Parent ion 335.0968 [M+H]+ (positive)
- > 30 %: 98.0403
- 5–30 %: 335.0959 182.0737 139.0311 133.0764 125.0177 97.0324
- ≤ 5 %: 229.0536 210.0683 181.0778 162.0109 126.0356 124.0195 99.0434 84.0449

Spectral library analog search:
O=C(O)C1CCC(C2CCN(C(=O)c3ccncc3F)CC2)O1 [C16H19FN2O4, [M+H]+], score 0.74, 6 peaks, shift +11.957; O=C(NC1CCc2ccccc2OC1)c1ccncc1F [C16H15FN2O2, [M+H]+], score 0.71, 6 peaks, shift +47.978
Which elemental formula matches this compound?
C17H16ClFN2O2
SMILES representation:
CC1COC(c2ccccc2Cl)CN1C(=O)c1ccncc1F
Identity:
2-(2-chlorophenyl)-4-(3-fluoropyridine-4-carbonyl)-5-methylmorpholine
Instrument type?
Bruker timsTOF Pro 2
Which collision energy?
40 eV
Collision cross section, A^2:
170.4
